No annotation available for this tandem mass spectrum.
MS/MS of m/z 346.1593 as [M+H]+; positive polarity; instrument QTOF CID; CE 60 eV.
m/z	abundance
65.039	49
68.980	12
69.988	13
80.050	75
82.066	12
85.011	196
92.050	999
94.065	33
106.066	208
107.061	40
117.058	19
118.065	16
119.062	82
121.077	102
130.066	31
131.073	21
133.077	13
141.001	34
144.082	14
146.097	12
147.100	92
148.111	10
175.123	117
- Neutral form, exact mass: 345.1511
- Elemental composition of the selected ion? C18H24N3O2S+
- Top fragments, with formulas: 175.123 C11H15N2+, 121.077 C7H9N2+, 106.066 C7H8N+, 92.050 C6H6N+, 85.011 C4H5S+
- Deduce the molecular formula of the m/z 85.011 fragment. C4H5S+
- m/z 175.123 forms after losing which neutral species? C7H9NO2S
- Candidate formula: C18H23N3O2S
- RDBE: 9
- Substructures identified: amide, tertiary amine, thioether, pyridine, piperidine, furan
- Resolved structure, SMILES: CSc1ccc(C(=O)N(C)C2CCN(Cc3ccncc3)CC2)o1
- Identify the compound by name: N-methyl-5-(methylsulfanyl)-N-{1-[(pyridin-4-yl)methyl]piperidin-4-yl}furan-2-carboxamide
